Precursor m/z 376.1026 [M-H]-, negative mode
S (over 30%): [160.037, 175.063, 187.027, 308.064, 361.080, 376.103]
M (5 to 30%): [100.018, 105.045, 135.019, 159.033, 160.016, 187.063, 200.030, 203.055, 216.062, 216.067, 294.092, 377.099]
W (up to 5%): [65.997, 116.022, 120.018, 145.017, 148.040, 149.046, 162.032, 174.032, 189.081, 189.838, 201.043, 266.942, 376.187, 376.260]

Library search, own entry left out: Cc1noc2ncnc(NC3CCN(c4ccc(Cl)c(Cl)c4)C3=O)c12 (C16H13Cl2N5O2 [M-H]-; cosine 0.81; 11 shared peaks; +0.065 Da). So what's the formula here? C17H14F3N5O2. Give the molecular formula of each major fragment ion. 361.080 C16H10F3N5O2-; 201.043 C9H5N4O2-; 187.027 C8H3N4O2-; 175.063 C8H7N4O-; 174.032 C8H4N3O2-; 160.037 C7H5F3N-; 160.016 C7H2N3O2-; 100.018 C7H2N-. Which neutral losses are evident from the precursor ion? CH3 (a methyl radical) to 361.080. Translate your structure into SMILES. Cc1noc2ncnc(NC3CCN(c4ccccc4C(F)(F)F)C3=O)c12. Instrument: Bruker timsTOF Pro 2. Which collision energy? stepped 20/40/60 eV. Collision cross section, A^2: 190.8.
